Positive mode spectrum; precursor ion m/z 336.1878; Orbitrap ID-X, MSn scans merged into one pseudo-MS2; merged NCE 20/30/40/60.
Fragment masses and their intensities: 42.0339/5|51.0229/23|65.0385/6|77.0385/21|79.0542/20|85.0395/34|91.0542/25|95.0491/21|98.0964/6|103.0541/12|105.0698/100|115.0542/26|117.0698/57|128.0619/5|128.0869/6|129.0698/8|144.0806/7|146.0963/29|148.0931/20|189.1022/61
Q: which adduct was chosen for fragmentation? [M+H]+. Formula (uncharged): C18H23F2N3O. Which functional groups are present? secondary amine, urea, benzene ring, piperidine. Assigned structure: O=C(NCC1Cc2ccccc2CN1)N1CCC2(CC1)CC2(F)F.
